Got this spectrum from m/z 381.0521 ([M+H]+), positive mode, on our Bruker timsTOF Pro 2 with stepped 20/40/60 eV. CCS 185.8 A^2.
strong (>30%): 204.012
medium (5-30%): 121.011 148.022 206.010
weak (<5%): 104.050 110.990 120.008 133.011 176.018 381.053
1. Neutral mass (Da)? 380.0442
2. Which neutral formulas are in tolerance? C15H6ClFN10 (-0.3 ppm), C17H11F3N2O3S (+1.5 ppm), C10H18ClFN2O8S (-2.2 ppm), C13H10F5N4O2P (-3.5 ppm), C21H9N4O2P (-3.9 ppm); 202 CHNOPSFCl formulas within 10 ppm
3. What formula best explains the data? C17H11F3N2O3S
4. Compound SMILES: O=C(Nc1cccc(OC(F)(F)F)c1)c1ccc(-c2cccs2)[nH]c1=O
